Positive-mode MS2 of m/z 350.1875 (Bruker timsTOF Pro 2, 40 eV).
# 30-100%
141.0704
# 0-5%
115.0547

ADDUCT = [M+H]+
NEUTRAL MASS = 349.1790
FORMULA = C21H23N3O2
FRAGMENTS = 141.0704 C11H9+
SMILES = Cc1cc(CC(=O)N2CCN(Cc3cccc4ccccc34)CC2)no1
